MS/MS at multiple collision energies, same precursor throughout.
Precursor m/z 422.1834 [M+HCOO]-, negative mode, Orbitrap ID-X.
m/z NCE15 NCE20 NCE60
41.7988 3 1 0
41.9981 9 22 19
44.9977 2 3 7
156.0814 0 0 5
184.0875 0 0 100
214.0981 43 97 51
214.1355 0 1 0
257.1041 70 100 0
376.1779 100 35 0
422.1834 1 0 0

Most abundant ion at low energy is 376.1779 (C21H22N5O2-); at high energy it is 184.0875 (C11H10N3-).
- Write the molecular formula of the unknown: C21H23N5O2
- Please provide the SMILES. Cc1cnccc1CCNC(=O)Nc1cccc(-c2n[nH]c3c2COCC3)c1
